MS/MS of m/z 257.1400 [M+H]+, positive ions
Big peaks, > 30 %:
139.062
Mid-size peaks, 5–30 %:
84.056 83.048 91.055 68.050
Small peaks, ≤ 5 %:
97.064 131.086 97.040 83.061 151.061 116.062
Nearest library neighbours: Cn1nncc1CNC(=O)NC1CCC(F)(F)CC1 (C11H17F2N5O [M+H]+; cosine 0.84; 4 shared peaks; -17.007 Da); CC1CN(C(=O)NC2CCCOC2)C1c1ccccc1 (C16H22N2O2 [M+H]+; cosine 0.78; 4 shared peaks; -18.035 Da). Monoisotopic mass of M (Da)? 256.1324. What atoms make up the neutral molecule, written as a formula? C14H16N4O. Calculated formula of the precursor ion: C14H17N4O+. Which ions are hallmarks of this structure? 91.055 = benzyl/tropylium. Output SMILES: Cn1nncc1C(=O)N1CCC1Cc1ccccc1. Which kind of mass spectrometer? Bruker timsTOF Pro 2. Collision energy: 40 eV. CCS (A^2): 154.9.
